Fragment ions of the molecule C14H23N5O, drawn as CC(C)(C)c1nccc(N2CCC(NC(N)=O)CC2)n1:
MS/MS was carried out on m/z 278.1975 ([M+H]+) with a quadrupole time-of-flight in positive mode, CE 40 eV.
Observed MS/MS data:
164.1188 17
218.1664 15
231.1254 8
235.1929 17
245.1406 11
246.1482 17
261.1716 100
278.1983 5
